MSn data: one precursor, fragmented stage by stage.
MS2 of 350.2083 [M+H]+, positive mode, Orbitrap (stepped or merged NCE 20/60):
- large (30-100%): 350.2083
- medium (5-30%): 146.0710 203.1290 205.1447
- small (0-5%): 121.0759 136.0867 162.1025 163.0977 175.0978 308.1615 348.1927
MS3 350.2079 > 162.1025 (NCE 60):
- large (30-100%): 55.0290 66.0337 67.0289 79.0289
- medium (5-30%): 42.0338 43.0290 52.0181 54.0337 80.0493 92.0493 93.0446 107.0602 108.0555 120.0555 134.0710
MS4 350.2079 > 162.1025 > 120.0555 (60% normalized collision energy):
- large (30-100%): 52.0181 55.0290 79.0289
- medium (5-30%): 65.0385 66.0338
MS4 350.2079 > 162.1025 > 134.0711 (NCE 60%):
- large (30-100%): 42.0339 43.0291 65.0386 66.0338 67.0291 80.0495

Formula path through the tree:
C19H24N7+ -(C10H12N4)-> C9H12N3+ -(C3H6)-> C6H6N3+
C19H24N7+ -(C10H12N4)-> C9H12N3+ -(C2H4)-> C7H8N3+
Question: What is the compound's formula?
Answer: C19H23N7
Question: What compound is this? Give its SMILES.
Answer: c1c(C)nc(N2CCCC2)nc1N1CCN(c2cnccc2C#N)CC1
Question: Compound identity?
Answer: 3-{4-[6-methyl-2-(pyrrolidin-1-yl)pyrimidin-4-yl]piperazin-1-yl}pyridine-4-carbonitrile
